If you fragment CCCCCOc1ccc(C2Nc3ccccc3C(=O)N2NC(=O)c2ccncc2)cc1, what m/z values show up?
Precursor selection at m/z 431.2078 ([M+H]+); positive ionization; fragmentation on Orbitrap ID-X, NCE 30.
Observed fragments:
mz,intensity,formula
120.0443,100,C7H6NO+
294.1491,70,C19H20NO2+
224.0708,13,C14H10NO2+
312.1686,3,
